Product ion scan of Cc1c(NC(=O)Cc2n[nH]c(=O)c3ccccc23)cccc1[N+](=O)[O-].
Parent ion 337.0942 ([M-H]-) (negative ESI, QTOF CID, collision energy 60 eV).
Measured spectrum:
* 159.0564,597 C9H7N2O-
* 145.0406,64 C8H5N2O-
* 132.0470,22 C8H6NO-
* 132.0425,70
* 131.0388,47
* 102.0350,999 C7H4N-
* 77.0409,29
Collision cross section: 178.3
